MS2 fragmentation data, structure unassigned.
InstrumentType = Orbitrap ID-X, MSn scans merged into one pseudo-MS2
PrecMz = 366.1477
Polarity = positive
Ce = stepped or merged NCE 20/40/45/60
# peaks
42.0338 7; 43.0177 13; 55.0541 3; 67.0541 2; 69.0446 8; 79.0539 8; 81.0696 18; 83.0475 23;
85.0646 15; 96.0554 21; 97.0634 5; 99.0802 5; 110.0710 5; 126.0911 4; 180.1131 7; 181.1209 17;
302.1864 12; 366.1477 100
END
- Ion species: [M+H]+
- What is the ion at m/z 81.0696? C6H9+
- What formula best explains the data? C17H23N3O4S
- Inferred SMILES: O=S(=O)(CCOc1ccccc1)Nc1cnn(CC2CCCCO2)c1
